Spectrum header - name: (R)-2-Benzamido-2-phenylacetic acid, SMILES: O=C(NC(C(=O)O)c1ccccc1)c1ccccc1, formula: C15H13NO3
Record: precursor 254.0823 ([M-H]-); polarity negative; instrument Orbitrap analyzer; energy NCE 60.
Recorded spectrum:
{"peaks": [[210.0914,36],[132.0447,49],[104.0500,24],[102.0342,65],[41.9980,100]]}
